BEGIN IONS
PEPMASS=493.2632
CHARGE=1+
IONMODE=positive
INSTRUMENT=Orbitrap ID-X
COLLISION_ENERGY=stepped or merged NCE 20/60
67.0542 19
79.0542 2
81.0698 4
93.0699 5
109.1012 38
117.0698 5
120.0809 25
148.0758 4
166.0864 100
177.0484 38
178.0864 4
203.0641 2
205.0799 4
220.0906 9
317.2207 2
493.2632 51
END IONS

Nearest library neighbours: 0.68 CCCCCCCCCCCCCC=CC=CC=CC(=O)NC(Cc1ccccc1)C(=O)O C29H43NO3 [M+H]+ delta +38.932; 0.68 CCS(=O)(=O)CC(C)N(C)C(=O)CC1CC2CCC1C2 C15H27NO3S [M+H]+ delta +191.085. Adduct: [M+H]+. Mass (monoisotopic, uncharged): 492.2559. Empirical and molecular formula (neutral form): C28H36N4O2S. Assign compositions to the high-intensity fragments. 177.0484 C9H9N2S+; 166.0864 C9H12NO2+; 109.1012 C8H13+. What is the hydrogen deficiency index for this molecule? 13. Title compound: Lurasidone. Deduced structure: O=C1C2C3CCC(C3)C2C(=O)N1CC1CCCCC1CN1CCN(c2nsc3ccccc23)CC1.
